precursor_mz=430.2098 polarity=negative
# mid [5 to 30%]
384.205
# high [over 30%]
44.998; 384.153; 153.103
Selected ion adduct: [M+HCOO]-. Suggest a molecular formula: C20H27N5O3. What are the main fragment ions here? 384.205 C20H26N5O3-, 153.103 C8H13N2O-. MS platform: Orbitrap ID-X. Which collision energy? NCE 15%.
